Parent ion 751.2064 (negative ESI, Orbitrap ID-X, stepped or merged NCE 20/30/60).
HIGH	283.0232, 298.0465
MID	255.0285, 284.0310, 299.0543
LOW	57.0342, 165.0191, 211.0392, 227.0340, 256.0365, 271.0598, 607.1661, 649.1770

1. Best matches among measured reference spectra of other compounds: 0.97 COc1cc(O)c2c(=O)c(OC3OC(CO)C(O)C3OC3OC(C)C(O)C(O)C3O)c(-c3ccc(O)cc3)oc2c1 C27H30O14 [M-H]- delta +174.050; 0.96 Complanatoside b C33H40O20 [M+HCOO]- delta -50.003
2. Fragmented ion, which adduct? [M-H]-
3. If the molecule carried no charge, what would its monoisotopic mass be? 752.2164
4. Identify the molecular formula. C34H40O19
5. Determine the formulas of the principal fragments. 299.0543 C16H11O6-, 298.0465 C16H10O6-, 284.0310 C15H8O6-, 283.0232 C15H7O6-, 255.0285 C14H7O5-
6. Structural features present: carboxylic acid, ester, phenol, alcohol, methoxy, glycoside, benzene ring
7. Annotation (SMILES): C(C(=O)O)C(C)(O)CC(=O)OCC1OC(Oc2c(-c3ccc(O)cc3)oc3cc(OC)cc(O)c3c2=O)C(O)C(O)C1OC1OC(C)C(O)C(O)C1O
